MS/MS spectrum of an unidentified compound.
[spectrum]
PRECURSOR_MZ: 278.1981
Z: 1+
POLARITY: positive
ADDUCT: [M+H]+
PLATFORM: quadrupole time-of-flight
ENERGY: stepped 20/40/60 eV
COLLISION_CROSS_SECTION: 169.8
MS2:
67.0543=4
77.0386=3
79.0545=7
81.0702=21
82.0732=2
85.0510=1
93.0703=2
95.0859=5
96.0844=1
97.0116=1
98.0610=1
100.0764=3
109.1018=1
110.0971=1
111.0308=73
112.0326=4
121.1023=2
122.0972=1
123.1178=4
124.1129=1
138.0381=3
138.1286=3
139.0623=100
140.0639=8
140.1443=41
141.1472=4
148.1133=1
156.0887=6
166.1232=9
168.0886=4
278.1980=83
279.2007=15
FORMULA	C14H23N5O
SMILES	CCn1cc(NC(=O)N2CCC(C)C3(CCC3)C2)nn1
NAME	N-(1-ethyl-1H-1,2,3-triazol-4-yl)-9-methyl-6-azaspiro[3.5]nonane-6-carboxamide
